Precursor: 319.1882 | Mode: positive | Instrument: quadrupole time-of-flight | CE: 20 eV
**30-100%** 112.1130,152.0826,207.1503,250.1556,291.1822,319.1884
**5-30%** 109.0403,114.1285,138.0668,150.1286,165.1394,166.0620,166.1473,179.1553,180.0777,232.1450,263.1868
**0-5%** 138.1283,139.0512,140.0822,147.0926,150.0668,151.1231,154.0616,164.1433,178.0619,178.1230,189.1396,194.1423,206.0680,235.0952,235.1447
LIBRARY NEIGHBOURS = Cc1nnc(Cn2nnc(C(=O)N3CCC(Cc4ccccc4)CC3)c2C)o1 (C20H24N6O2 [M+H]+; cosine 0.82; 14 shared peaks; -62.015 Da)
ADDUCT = [M+H]+
CANDIDATE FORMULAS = C15H22N6O2 (+1.6 ppm), C14H26N2O6 (+5.8 ppm), C17H28F2OS (-6.2 ppm), C10H20F2N10 (-9.8 ppm); 24 CHNOPSFCl formulas within 10 ppm
FORMULA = C15H22N6O2
GROUPS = amide, piperidine
SMILES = Cc1nnc(Cn2nnc(C(=O)N3CCC(C)CC3C)c2C)o1
